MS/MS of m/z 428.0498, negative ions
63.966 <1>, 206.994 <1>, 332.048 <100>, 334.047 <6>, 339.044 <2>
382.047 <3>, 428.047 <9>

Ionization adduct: [M+HCOO]-
If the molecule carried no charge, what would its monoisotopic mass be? 383.0518
Which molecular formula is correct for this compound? C13H16ClF2N3O4S
Assign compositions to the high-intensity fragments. 332.048 C12H15ClN3O4S-
Top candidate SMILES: c1cc(OC(F)F)c(Cl)cc1S(=O)(=O)N1CCCN(C(N)=O)CC1
Instrument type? Bruker timsTOF Pro 2
CE: 20/40/60 eV combined
CCS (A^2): 178.6
